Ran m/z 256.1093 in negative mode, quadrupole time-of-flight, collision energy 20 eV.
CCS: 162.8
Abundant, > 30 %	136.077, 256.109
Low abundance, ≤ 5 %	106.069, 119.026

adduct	[M-H]-
neutral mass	257.1164
candidate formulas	C14H15N3O2 (+0.6 ppm), C7H15N9S (-2.1 ppm), C11H19ClF3N (+3.0 ppm), C9H18F3N3S (-3.0 ppm), C8H20ClN3O4 (+9.1 ppm); 17 CHNOPSFCl formulas within 10 ppm
formula	C14H15N3O2
fragments	136.077 C8H10NO-
smiles	O=C(Nc1ccncc1)N1CCCC1c1ccco1
name	2-(furan-2-yl)-N-(pyridin-4-yl)pyrrolidine-1-carboxamide
